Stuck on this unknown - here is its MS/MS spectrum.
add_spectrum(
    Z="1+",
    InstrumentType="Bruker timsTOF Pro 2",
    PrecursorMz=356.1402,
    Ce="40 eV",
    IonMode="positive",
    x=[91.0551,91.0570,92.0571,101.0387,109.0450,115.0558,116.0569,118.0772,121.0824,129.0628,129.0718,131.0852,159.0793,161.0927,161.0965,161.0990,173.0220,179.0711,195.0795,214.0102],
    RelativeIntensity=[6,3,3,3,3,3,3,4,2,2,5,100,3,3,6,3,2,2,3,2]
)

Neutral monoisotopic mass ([M+Na]+): 356.1402 - 22.9892 = 333.1510 Da
Taking C17H23N3O2S from the 46 candidates at 10 ppm (-0.4 ppm error, RDBE 8).
Interpreting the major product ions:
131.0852 C10H11+, loss of C7H12N3NaO2S
118.0772 C9H10+, loss of C8H13N3NaO2S
101.0387 C8H5+, loss of C9H18N3NaO2S
91.0551 C7H7+, loss of C10H16N3NaO2S; benzyl/tropylium
Hit: N-(5-methyl-2,3-dihydro-1H-inden-1-yl)-1-(2-methylpropyl)-1H-pyrazole-4-sulfonamide, C17H23N3O2S, Cc1ccc2c(c1)CCC2NS(=O)(=O)c1cnn(CC(C)C)c1
